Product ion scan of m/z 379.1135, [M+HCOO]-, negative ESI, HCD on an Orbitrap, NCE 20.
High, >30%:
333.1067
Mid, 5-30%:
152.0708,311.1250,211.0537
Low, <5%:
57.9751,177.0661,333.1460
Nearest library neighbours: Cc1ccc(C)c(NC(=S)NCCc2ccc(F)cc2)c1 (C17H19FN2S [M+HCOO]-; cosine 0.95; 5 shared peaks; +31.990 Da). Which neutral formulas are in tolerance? C17H19FN2O2S (+0.5 ppm), C11H19ClN6O4 (-1.0 ppm), C22H16F2O (-4.9 ppm); 36 CHNOPSFCl formulas within 5 ppm. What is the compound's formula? C17H19FN2O2S. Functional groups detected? methoxy, aniline nitrogen, benzene ring, aryl fluoride. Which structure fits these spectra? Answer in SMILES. COc1cc(NC(=S)NCCc2ccc(F)cc2)cc(OC)c1. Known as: 1-(3,5-dimethoxyphenyl)-3-[2-(4-fluorophenyl)ethyl]thiourea.
